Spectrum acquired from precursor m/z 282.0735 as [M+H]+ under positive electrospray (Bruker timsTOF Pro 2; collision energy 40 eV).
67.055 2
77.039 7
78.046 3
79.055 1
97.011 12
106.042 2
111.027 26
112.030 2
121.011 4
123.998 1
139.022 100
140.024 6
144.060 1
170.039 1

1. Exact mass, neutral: 281.0657
2. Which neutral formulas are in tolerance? C12H15N3OS2 (+2.0 ppm), C7H7F4N7O (+5.0 ppm), C12H9F6N (+8.2 ppm); 43 CHNOPSFCl formulas within 10 ppm
3. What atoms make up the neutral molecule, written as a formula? C12H15N3OS2
4. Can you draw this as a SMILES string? CC(C)c1nnc(NC(=O)c2sccc2CC)s1
5. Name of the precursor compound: 3-ethyl-N-[5-(propan-2-yl)-1,3,4-thiadiazol-2-yl]thiophene-2-carboxamide
